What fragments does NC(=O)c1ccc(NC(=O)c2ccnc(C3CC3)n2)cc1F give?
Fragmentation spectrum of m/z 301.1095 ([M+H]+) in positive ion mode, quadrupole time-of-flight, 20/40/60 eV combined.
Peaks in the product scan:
strong (>30%): 108.025 [C6H3FN+] 119.061 [C7H7N2+] 164.015 [C8H3FNO2+] 284.084 [C15H11FN3O2+] 301.110 [C15H14FN4O2+]
medium (5-30%): 92.050 [C6H6N+] 121.077 [C7H9N2+] 138.036 [C7H5FNO+] 139.019 165.067 [C8H9N2O2+] 181.041 [C8H6FN2O2+] 283.099 [C15H12FN4O+]
Ion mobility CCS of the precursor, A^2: 176.7
